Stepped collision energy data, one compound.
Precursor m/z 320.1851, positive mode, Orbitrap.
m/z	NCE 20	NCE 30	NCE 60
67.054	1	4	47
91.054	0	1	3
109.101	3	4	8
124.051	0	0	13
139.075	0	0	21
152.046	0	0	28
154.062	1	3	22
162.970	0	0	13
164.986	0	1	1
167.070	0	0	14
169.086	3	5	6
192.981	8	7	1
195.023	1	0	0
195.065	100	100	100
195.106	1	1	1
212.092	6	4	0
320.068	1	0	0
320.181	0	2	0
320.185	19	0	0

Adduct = [M+H]+
Fragments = 195.065 C10H11O4+, 167.070 C9H11O3+, 154.062 C8H10O3+, 152.046 C8H8O3+, 139.075 C8H11O2+, 124.051 C7H8O2+, 67.054 C5H7+
Formula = C18H25NO4
Smiles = COc1cc(C(=O)NCCC2=CCCCC2)cc(OC)c1OC
